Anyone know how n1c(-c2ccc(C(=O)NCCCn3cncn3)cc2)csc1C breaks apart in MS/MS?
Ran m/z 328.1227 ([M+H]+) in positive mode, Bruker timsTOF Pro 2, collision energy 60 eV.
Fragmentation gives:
	mz=174.0376 int=100
	mz=202.0334 int=32
	mz=133.0118 int=23
	mz=89.0390 int=18
	mz=159.0149 int=6
	mz=173.0301 int=6
	mz=147.0277 int=3
	mz=130.0649 int=3
	mz=128.0510 int=2
	mz=141.0588 int=2
